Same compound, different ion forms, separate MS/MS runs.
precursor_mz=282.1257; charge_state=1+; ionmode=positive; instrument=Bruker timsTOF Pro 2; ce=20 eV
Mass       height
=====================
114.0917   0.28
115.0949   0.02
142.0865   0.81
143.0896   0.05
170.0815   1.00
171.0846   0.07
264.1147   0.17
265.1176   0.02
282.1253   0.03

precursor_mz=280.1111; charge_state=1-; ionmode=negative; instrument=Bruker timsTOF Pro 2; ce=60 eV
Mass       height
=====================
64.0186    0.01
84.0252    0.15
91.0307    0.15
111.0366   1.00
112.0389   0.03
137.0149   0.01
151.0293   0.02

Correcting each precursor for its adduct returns 281.1184 from 282.1257 as [M+H]+, 281.1184 from 280.1111 as [M-H]-.
FORMULA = C13H16FN3O3
FRAGMENTS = from the [M+H]+ precursor, 264.1147 C13H15FN3O2+; 170.0815 C8H12NO3+; 142.0865 C7H12NO2+; 114.0917 C6H12NO+
SMILES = O=C(CN1CCCCC(O)C1=O)Nc1ccc(F)cn1
